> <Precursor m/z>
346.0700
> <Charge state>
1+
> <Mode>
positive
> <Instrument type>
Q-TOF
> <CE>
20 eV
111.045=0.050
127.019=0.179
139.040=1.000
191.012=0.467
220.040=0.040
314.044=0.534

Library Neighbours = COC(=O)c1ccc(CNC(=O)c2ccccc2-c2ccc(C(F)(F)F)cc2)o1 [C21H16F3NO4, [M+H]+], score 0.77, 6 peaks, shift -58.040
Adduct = [M+H]+
Neutral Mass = 345.0624
Formula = C15H11F4NO4
Fragments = 314.044 C14H8F4NO3+
Neutral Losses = CH4O (methanol) to 314.044
Smiles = COC(=O)c1ccc(CNC(=O)c2ccc(F)cc2C(F)(F)F)o1
